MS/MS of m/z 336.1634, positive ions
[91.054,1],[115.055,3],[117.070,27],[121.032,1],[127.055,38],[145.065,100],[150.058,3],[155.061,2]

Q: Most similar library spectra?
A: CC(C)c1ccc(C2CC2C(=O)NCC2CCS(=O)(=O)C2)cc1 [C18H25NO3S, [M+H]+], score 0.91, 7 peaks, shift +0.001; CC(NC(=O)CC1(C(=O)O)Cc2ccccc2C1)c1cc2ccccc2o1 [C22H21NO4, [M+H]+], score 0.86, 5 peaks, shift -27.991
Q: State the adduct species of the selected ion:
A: [M+H]+
Q: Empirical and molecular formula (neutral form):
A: C18H25NO3S
Q: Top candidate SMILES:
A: CC(C)c1ccc(C2CC2C(=O)N2CCCS(=O)(=O)CC2)cc1
Q: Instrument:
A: Bruker timsTOF Pro 2
Q: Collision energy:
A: 40 eV
Q: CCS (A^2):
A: 182.5
